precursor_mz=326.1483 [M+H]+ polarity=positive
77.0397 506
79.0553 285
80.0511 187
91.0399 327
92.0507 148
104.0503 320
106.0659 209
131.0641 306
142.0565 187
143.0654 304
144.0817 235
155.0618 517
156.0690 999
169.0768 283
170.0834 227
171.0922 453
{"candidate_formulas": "C11H24N3O6P (+2.3 ppm), C16H18F3N3O (+2.5 ppm), C14H23N5S2 (+4.7 ppm); 37 CHNOPSFCl formulas within 10 ppm", "formula": "C16H18F3N3O", "fragments": "171.0922 C11H11N2+; 170.0834 C11H10N2+", "smiles": "C1CC1c1ncc2ccc(C(=O)NC(C)(C)C(F)(F)F)c(C)n12", "name": "3-cyclopropyl-5-methyl-N-(1,1,1-trifluoro-2-methylpropan-2-yl)imidazo[1,5-a]pyridine-6-carboxamide", "instrument": "Bruker timsTOF Pro 2", "collision_energy": "60 eV", "ccs": "175.4"}
